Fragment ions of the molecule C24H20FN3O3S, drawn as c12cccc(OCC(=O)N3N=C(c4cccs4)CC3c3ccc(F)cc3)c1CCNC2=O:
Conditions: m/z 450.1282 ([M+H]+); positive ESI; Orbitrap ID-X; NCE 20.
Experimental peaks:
30-100%: 450.128
5-30%: 204.065; 259.069; 287.065
0-5%: 50.015; 151.032; 247.069; 288.072
